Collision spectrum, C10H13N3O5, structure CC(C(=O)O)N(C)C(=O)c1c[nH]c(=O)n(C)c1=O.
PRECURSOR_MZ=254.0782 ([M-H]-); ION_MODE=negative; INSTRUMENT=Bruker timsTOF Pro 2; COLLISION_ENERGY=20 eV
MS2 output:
102.057 / 30,
125.036 / 25,
182.057 / 100,
210.088 / 18,
254.080 / 22
